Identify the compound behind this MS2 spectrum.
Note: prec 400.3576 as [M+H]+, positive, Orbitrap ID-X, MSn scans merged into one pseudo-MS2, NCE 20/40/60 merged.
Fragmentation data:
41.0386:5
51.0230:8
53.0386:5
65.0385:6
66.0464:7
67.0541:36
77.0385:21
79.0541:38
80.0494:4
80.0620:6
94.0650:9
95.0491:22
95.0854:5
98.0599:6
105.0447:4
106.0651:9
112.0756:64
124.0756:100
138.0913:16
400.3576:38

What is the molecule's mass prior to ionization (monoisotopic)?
399.3501
Which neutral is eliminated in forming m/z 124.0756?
C20H36
What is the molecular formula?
C27H45NO
Which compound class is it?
Lipids and lipid-like molecules > Steroids and steroid derivatives
Assigned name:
Olesoxime
Report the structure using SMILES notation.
C1CC2C(CCC3(C)C(C(C)CCCC(C)C)CCC23)C2(C)CCC(=NO)C=C12
